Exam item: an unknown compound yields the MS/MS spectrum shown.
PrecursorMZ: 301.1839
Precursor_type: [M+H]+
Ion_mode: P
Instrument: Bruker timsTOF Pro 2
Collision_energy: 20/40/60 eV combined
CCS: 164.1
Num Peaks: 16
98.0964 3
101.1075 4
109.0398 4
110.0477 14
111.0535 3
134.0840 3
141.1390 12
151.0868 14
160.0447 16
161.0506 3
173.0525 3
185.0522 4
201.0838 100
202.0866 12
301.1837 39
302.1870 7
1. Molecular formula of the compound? C14H22F2N4O
2. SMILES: CC(CNc1ccc(OC(F)F)cn1)N1CCN(C)CC1
3. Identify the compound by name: 5-(difluoromethoxy)-N-[2-(4-methylpiperazin-1-yl)propyl]pyridin-2-amine
